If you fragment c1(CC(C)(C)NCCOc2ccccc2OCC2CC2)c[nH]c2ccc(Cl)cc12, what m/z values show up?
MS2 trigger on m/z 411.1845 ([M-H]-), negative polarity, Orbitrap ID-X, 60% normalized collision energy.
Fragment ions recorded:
108.0212 = 100 / 109.0289 = 3 / 163.0190 = 9 / 163.0761 = 4 / 190.0425 = 3 / 195.0086 = 4 / 204.0578 = 13 / 247.1002 = 8
